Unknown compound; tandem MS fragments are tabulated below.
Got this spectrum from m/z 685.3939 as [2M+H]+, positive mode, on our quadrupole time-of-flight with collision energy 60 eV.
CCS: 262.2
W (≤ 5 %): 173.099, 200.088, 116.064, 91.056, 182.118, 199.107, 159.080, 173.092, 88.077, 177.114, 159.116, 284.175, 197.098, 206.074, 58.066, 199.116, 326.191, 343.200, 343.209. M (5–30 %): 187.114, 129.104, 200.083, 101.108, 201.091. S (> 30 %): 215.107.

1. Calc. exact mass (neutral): 342.1943
2. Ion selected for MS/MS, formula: C40H53N4O6+
3. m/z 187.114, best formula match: C13H15O+
4. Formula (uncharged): C20H26N2O3
5. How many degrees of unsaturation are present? 9
6. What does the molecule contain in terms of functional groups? amide, lactam, benzene ring
7. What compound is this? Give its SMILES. Cc1cc2c(cc1C)C1(CCO2)CC1C(=O)N1CCCN(C)C(=O)C1
